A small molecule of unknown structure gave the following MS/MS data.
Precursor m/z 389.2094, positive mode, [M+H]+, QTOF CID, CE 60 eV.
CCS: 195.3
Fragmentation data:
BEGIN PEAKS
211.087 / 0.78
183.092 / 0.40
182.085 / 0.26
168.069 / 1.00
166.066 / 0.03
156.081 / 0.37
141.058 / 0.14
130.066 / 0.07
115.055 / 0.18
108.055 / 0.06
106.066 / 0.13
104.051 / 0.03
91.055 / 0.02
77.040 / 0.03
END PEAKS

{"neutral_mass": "388.2012", "fragments": "211.087 C13H11N2O+, 183.092 C12H11N2+, 182.085 C12H10N2+, 168.069 C11H8N2+, 106.066 C7H8N+", "diagnostic_ions": "77.040 = phenyl", "formula": "C22H24N6O", "groups": "amide, aniline nitrogen, benzene ring, pyridine, piperidine", "smiles": "CN(c1ccccc1)c1ccc(C(=O)NC2CCN(c3cccnn3)CC2)cn1"}
